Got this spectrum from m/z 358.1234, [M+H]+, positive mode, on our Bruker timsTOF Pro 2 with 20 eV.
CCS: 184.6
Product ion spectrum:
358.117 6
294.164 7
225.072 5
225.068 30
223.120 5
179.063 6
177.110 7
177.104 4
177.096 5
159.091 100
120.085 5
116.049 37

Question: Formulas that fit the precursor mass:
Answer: C14H22ClF2NO5 (+1.9 ppm), C12H21F2N3O5S (-2.4 ppm), C9H24N7O2PS2 (-2.6 ppm), C18H19N3O3S (+4.0 ppm); 82 CHNOPSFCl formulas within 10 ppm
Question: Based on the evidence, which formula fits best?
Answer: C18H19N3O3S
Question: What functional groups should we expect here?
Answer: amide, nitrile, sulfonamide, benzene ring
Question: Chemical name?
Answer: 2-[N-methyl(4-cyanophenyl)methanesulfonamido]-N-(2-methylphenyl)acetamide
Question: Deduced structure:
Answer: Cc1ccccc1NC(=O)CN(C)S(=O)(=O)Cc1ccc(C#N)cc1
